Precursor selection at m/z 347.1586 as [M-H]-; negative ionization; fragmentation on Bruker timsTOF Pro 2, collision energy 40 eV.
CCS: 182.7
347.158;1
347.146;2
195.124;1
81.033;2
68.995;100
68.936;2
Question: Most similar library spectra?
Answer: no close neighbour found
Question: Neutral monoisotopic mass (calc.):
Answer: 348.1661
Question: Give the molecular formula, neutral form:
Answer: C16H23F3N2O3
Question: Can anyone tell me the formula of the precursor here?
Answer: C16H22F3N2O3-
Question: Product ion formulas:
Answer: 68.995 CF3-
Question: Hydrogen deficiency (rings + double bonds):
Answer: 5
Question: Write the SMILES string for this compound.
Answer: O=C(CC1CC1)N1CCC(C2OCCC2NC(=O)C(F)(F)F)CC1
